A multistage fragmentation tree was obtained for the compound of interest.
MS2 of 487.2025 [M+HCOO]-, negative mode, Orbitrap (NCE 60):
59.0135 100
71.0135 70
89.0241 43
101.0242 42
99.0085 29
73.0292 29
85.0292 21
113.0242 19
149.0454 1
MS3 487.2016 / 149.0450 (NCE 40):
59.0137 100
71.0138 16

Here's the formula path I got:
C19H35O14-, minus C14H26O9 gives C5H9O5-
Formula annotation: C18H34O12. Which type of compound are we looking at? Fatty Acyls / Fatty acyl glycosides. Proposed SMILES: CC(C)C(O)(CO)CCOC1OC(COC2OCC(O)(CO)C2O)C(O)C(O)C1O.
